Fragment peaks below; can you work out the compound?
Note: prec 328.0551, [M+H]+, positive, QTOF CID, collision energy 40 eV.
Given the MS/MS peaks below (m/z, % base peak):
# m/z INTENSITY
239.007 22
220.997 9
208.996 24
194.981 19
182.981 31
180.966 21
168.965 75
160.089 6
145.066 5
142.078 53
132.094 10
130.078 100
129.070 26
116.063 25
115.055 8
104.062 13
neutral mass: 327.0470
precursor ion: C14H19BrNO3+
fragments: 168.965 C7H6Br+, 142.078 C11H10+, 130.078 C10H10+
formula: C14H18BrNO3
rdbe: 6
groups: amide, alcohol, benzene ring, aryl bromide
smiles: O=C(NCCO)C1(c2cccc(Br)c2)CCOCC1
